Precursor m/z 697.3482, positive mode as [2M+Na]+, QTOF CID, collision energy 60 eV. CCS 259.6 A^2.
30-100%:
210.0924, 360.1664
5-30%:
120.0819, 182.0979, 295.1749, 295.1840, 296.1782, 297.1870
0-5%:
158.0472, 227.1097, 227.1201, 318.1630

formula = C20H23N3O2
smiles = O=C1CCN(CC(=O)N(Cc2ccccc2)c2ccccc2)CCN1
